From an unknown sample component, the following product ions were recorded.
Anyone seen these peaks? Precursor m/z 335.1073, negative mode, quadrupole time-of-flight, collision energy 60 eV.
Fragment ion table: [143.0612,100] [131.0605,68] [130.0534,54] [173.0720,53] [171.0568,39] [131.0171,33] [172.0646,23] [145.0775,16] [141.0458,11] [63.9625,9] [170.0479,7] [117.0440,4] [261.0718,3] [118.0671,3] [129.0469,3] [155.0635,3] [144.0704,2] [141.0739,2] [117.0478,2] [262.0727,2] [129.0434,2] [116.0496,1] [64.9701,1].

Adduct [M-H]- -> M = 335.1073 + 1.0073 = 336.1146 Da
Exam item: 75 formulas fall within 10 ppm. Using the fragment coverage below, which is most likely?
C14H14F2N6O2 -0.2 ppm, 97%
C16H20N2O4S +0.6 ppm, 100%
C15H18FN4O2P -1.7 ppm, 98%
C17H13FN6O +3.2 ppm, 97%
Under C16H20N2O4S, m/z 63.9625 reads as O2S-; under C15H18FN4O2P it has no valid formula.
Taking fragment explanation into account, C16H20N2O4S ranks highest (+0.6 ppm; RDBE 8).
Identify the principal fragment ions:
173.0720 C10H9N2O-, loss of C6H10O3S
171.0568 C10H7N2O-, loss of C6H12O3S
143.0612 C9H7N2-, loss of C7H12O4S
131.0605 C8H7N2-, loss of C8H12O4S
130.0534 C8H6N2-, loss of C8H13O4S
Which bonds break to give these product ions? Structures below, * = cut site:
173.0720 *Nc1cccc(-c2ncco2)c1C
171.0568 *Nc1cccc(-c2ncco2)c1C
ID: COC(CS(=O)(=O)Nc1cccc(-c2ncco2)c1C)C1CC1  FORMULA: C16H20N2O4S
